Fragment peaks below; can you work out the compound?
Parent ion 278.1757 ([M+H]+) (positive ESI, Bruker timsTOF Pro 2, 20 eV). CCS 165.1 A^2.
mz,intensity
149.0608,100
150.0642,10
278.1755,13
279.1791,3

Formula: C16H23NO3
Smiles: CC(O)C1CCCCN1Cc1ccc2c(c1)OCCO2
